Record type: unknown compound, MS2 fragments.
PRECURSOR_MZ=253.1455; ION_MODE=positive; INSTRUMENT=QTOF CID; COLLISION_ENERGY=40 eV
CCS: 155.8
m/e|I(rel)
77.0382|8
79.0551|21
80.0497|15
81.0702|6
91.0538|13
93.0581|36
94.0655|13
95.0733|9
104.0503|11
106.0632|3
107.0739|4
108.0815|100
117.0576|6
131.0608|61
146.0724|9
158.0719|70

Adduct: [M+H-H2O]+
Formula: C15H18N4O
Name: 5-[(1-phenyl-1H-1,2,4-triazol-5-yl)methyl]-5-azaspiro[2.4]heptan-7-ol
Smiles: OC1CN(Cc2ncnn2-c2ccccc2)CC12CC2
